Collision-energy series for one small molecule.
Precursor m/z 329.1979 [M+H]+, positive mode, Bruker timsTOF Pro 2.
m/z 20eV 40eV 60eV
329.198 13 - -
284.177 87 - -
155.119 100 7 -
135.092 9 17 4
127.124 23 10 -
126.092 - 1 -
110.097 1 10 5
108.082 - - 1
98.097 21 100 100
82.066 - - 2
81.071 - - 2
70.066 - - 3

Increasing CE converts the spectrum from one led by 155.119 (C8H15N2O+) to one led by 98.097 (C6H12N+).
formula: C18H24N4O2
smiles: Cc1ccccc1Cc1nnc(CN2CCCCC2(C)C(N)=O)o1
